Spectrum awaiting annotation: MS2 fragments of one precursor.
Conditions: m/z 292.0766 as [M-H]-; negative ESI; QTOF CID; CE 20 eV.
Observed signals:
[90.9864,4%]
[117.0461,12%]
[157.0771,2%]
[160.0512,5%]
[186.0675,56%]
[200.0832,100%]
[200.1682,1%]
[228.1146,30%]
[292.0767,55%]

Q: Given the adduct [M-H]-, what is the neutral mass? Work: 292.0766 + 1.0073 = 293.0839 Da.
Even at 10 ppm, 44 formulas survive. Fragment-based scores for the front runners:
C13H15N3O3S +1.6 ppm, 99%
C11H20NO4PS -4.1 ppm, 99%
C9H19F3NO2PS +4.3 ppm, 99%
Parsimony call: C13H15N3O3S (+1.6 ppm, RDBE 8) beats C11H20NO4PS, which covers the fragments equally but needs more heteroatom kinds.
Consistent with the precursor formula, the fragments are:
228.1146 C13H14N3O-, loss of sulfur dioxide (O2S)
200.0832 C11H10N3O-, loss of C2H4O2S
186.0675 C10H8N3O-, loss of C3H6O2S
160.0512 C8H6N3O-, loss of C5H8O2S
117.0461 C7H5N2-, loss of C6H9NO3S
90.9864 C2H3O2S-, loss of C11H11N3O
Proposed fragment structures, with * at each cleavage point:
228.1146 *CCN(CC(*)C)C(=O)c1n[nH]c2ccccc12
160.0512 *N(*)C(=O)c1n[nH]c2ccccc12
117.0461 *c1n[nH]c2ccccc12
Candidate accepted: CC1CN(C(=O)c2n[nH]c3ccccc23)CCS1(=O)=O, C13H15N3O3S.
